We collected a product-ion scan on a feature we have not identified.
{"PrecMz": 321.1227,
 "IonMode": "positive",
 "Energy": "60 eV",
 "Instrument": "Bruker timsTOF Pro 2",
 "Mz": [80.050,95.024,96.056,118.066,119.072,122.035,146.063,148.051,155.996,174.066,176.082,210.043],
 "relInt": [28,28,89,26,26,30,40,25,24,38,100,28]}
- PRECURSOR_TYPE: [M+H]+
- Assigned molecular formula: C14H17ClN6O
- Tentative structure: O=c1[nH]ncc(N2CCC(c3nncn3C3CC3)CC2)c1Cl
